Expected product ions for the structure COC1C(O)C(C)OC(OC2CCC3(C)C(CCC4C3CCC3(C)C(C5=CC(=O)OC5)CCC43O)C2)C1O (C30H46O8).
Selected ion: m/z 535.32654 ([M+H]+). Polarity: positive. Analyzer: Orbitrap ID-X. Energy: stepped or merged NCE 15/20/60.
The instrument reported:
57.03335 <14> = C3H5O+ | 59.04898 <18> = C3H7O+ | 71.04887 <17> = C4H7O+ | 85.02830 <100> = C4H5O2+ | 129.05512 <16> = C6H9O3+ | 339.23319 <40> = C23H31O2+ | 375.25534 <20> = C23H35O4+
